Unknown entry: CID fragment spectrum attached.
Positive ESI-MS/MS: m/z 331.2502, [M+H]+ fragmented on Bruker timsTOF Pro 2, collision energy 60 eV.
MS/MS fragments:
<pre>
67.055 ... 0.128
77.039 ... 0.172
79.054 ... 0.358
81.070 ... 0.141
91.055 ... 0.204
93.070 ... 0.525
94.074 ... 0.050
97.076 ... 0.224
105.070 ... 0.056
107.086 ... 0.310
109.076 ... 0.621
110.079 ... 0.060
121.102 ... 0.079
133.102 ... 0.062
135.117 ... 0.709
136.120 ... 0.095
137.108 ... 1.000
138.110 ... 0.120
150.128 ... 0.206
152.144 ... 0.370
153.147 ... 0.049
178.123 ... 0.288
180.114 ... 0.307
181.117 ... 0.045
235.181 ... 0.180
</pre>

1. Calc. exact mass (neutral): 330.2420
2. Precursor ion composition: C19H31N4O+
3. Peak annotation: 180.114 C9H14N3O+, 152.144 C10H18N+, 137.108 C8H13N2+, 135.117 C10H15+, 109.076 C6H9N2+, 107.086 C8H11+, 93.070 C7H9+, 79.054 C6H7+
4. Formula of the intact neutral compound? C19H30N4O
5. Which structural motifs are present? urea, pyrazole
6. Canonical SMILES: Cc1cc(C)n(CCCNC(=O)N2CC3CC4CC(C3)CC2C4)n1
